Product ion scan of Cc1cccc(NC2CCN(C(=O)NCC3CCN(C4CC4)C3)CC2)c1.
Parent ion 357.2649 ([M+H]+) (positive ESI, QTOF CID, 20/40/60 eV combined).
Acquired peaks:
82.066|3
84.081|2
122.097|7
124.113|3
125.072|10
167.119|100
189.103|3
191.155|12
357.266|14
